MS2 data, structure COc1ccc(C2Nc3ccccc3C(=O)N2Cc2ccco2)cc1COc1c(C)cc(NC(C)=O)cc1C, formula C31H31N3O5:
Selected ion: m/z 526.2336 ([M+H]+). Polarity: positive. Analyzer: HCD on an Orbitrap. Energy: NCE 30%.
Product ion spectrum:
'251.0946': 100 | '81.0333': 61 | '348.1478': 54 | '250.0869': 38 | '347.1401': 19 | '120.0443': 18 | '267.1136': 18 | '147.0553': 15 | '200.0709': 13 | '268.1218': 10 | '319.1451': 10 | '429.1821': 9 | '222.0919': 7 | '318.1137': 7 | '266.1054': 7 | '329.1289': 6
